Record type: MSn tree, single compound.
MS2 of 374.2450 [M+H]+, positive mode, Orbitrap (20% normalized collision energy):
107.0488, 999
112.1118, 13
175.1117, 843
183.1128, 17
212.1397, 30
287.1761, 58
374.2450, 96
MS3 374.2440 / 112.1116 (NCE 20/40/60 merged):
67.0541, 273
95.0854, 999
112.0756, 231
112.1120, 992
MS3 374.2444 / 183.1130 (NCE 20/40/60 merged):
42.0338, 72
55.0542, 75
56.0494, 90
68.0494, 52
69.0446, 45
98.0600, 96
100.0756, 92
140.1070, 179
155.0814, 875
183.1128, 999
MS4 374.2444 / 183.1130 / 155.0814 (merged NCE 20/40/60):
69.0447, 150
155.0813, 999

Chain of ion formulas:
C21H32N3O3+, minus C14H18N2O3 gives C7H14N+
C21H32N3O3+, minus C12H17NO gives C9H15N2O2+, minus C2H4 gives C7H11N2O2+
Formula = C21H31N3O3
Smiles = c1(OC2CCCC2)ccc(CNC(=O)N2CCC(N3CCOCC3)C2)cc1
